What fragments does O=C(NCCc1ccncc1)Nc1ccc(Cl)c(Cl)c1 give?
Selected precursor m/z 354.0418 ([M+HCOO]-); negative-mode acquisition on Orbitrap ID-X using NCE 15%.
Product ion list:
308.0352   100% [C14H12Cl2N3O-]
202.9774   40% [C7H5Cl2N2O-]
159.9719   11% [C6H4Cl2N-]
41.9980   15% [CNO-]
